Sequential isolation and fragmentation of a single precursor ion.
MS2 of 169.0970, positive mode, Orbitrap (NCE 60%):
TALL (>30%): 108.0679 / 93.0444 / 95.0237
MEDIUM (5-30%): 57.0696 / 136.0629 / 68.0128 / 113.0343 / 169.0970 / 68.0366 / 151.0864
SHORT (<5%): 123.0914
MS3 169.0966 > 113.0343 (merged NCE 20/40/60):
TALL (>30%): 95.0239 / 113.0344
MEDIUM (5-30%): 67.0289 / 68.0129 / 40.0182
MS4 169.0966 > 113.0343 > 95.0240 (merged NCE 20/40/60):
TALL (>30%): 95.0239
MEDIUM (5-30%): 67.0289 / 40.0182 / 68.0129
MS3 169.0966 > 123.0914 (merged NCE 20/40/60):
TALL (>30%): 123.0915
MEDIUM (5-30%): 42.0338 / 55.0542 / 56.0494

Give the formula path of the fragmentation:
C8H13N2O2+ -(C4H8)-> C4H5N2O2+ -(H2O)-> C4H3N2O+
C8H13N2O2+ -(CH2O2)-> C7H11N2+
adduct: [M+H]+
formula: C8H12N2O2
smiles: CC(C)(C)c1[nH]cnc1C(=O)O
